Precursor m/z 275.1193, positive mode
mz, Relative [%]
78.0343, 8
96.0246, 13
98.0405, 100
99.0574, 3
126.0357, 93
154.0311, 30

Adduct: [M+H]+
Formula: C15H15FN2O2
Fragments: 154.0311 C7H5FNO2+; 126.0357 C6H5FNO+; 98.0405 C5H5FN+; 96.0246 C5H3FN+; 78.0343 C5H4N+
Smiles: CCc1ccc(NC(=O)Cn2cc(F)ccc2=O)cc1
Instrument: Bruker timsTOF Pro 2
Collision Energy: 40 eV
Ccs: 233.4
